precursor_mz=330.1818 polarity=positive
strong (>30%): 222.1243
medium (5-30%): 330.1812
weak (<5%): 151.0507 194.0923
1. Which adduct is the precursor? [M+H]+
2. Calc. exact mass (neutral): 329.1739
3. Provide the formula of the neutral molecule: C18H23N3O3
4. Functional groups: amide, benzene ring
5. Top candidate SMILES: CCN(CCOc1ccccc1C)C(=O)c1ccc(=O)n(CC)n1
6. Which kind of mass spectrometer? Bruker timsTOF Pro 2
7. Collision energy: 20 eV
8. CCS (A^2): 181.4
